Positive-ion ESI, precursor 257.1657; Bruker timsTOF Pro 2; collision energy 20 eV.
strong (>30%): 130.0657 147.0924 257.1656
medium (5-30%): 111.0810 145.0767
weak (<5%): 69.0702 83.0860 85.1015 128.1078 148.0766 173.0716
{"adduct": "[M+H]+", "formula": "C16H20N2O", "smiles": "C=CC(C)(C)CC(=O)Nc1c(C)[nH]c2ccccc12"}
